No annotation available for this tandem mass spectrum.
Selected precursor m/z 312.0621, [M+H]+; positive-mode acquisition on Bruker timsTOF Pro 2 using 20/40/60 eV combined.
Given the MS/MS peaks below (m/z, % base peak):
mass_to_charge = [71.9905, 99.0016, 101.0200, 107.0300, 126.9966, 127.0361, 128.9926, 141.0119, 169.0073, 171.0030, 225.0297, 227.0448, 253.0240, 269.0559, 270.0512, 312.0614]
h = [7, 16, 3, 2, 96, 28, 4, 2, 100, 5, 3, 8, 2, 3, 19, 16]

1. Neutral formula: C13H11F2N3O2S
2. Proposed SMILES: O=C(C)Nc1nc(C(=O)NCc2cc(F)cc(F)c2)cs1
